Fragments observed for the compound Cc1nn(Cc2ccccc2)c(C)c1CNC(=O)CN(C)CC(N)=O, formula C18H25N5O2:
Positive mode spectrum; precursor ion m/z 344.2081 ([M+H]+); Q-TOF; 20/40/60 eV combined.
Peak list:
91.0553:999[C7H7+] 199.1234:765[C13H15N2+] 101.0717:67[C4H9N2O+] 216.1183:40 188.1245:38 166.0282:35 210.1318:30 311.1848:28[C18H23N4O+] 176.1146:26 264.1224:26[C15H14N5+] 153.1024:23 171.0793:22 244.1435:22[C14H18N3O+] 311.0856:22
CCS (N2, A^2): 183.8
